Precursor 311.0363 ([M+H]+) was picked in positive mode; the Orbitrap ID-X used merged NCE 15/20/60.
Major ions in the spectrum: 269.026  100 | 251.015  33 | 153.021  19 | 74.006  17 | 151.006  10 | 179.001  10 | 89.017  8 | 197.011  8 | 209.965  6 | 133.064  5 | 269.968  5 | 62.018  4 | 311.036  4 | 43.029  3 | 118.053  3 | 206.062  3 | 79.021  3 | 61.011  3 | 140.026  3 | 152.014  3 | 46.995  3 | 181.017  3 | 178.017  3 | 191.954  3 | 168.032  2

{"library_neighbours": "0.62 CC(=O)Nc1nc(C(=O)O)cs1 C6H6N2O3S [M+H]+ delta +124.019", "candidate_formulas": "C12H11ClN4O2S (-0.3 ppm), C8H9F3N6S2 (+2.6 ppm), C8H9F2N4O5P (+3.7 ppm), C11H15ClO6S (+4.0 ppm), C14H12Cl2N2O2 (+4.6 ppm); 46 CHNOPSFCl formulas within 5 ppm", "formula": "C12H11ClN4O2S", "groups": "amide, thioether, benzene ring, aryl chloride", "smiles": "CSc1nc(=O)c(-c2cc(Cl)ccc2NC(C)=O)n[nH]1"}
